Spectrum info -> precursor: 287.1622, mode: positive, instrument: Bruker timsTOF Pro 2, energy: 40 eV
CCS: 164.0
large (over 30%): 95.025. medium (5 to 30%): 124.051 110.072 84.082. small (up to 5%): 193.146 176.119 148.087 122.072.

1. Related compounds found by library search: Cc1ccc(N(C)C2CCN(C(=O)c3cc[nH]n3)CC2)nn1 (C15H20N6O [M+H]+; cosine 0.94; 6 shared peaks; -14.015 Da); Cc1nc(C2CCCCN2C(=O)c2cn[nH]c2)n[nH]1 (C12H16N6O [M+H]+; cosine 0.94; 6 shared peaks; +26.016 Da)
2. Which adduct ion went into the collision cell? [M+H]+
3. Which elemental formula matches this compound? C14H18N6O
4. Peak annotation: 110.072 C5H8N3+; 95.025 C4H3N2O+; 84.082 C5H10N+
5. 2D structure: Cc1ccc(NC2CCN(C(=O)c3cc[nH]n3)CC2)nn1
